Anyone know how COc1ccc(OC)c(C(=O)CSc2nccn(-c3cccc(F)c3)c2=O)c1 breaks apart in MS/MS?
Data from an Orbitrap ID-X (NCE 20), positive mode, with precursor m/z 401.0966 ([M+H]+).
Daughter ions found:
m/z 58.0651 (15)
m/z 165.0546 (100)
m/z 263.0287 (3)
m/z 266.1177 (10)
m/z 401.0964 (2)
